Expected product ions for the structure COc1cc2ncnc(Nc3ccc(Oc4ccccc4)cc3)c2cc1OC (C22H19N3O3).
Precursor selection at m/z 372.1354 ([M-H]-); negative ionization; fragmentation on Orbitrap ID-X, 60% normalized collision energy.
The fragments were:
93.0344: 29, 209.0591: 5, 220.0510: 50, 236.0461: 5, 237.0538: 18, 250.0612: 6, 251.0692: 10, 279.0638: 5,
286.0974: 6, 295.0740: 11, 314.0923: 100, 326.0920: 9, 328.1077: 10, 341.0788: 6, 342.0867: 20, 356.1019: 9
